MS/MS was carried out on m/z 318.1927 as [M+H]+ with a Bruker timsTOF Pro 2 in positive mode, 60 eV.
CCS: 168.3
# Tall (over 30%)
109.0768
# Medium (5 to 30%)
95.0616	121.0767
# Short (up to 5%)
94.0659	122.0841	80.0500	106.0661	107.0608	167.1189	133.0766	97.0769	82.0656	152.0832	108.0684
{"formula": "C16H23N5O2", "fragments": "122.0841 C7H10N2+, 121.0767 C7H9N2+, 109.0768 C6H9N2+, 95.0616 C5H7N2+, 94.0659 C6H8N+, 80.0500 C5H6N+", "groups": "amide, pyrazole", "smiles": "n1(C)nc(C)cc1CNC(=O)C1CCCOC1c1ccnn1C"}
